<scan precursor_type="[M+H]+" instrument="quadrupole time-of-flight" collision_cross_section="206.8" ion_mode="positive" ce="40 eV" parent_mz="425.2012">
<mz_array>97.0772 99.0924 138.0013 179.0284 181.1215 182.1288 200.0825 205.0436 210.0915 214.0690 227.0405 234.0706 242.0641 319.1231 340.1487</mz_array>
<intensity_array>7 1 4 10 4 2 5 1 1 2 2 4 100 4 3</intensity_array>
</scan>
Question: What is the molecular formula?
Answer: C23H28N4O2S
Question: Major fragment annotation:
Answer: 242.0641 C14H12NOS+, 200.0825 C11H10N3O+, 179.0284 C8H7N2OS+, 138.0013 C6H4NOS+, 97.0772 C5H9N2+
Question: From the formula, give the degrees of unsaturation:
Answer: 12
Question: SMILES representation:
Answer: Cc1ccc(Sc2ncccc2C(=O)N2CCN(CC(=O)NC3CC3)CC2)c(C)c1
